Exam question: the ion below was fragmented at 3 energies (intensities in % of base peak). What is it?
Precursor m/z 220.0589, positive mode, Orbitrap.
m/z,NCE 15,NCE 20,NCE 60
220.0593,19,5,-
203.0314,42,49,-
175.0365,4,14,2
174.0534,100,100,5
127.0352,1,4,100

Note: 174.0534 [C8H7F3N+] is the top peak at low CE, replaced by 127.0352 [C7H5F2+] once the energy is high.
- What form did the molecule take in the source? [M+H]+
- Peak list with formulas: 203.0314 C9H6F3O2+, 175.0365 C8H6F3O+, 174.0534 C8H7F3N+, 127.0352 C7H5F2+
- Molecular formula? C9H8F3NO2
- Elucidated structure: NC(C(=O)O)c1ccc(C(F)(F)F)cc1
